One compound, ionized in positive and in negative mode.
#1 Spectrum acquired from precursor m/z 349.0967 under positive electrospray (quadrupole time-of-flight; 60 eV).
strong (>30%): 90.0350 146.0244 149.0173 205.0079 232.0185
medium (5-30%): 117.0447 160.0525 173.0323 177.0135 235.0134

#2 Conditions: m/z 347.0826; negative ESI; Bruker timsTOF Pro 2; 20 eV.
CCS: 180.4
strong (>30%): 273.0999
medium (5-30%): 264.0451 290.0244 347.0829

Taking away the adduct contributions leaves 348.0894 from 349.0967 as [M+H]+, 348.0899 from 347.0826 as [M-H]-.
FORMULA	C15H16N4O4S
FRAGMENTS	from the [M+H]+ precursor, 232.0185 C10H6N3O2S+; 205.0079 C9H5N2O2S+; 177.0135 C8H5N2OS+
SMILES	C=CCNC(=O)CSc1nc2nc(C)cc(C(=O)OC)c2c(=O)[nH]1
